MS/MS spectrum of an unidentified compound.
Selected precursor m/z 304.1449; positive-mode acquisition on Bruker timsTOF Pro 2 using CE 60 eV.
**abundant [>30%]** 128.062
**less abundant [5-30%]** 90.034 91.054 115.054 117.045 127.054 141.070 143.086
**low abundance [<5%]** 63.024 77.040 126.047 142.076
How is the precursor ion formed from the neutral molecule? [M+H]+. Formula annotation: C19H17N3O. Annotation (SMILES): Cc1nc(C(=O)NC2C3CCc4ccccc4C32)ccc1C#N.
